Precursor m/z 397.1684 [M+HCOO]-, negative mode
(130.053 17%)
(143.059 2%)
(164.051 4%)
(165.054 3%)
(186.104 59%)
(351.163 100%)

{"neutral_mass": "352.1699", "formula": "C20H21FN4O", "smiles": "Cc1nn(-c2ccccc2)c(C)c1NC(=O)NC(C)c1ccc(F)cc1", "instrument": "Bruker timsTOF Pro 2", "collision_energy": "20/40/60 eV combined", "ccs": "203.6"}
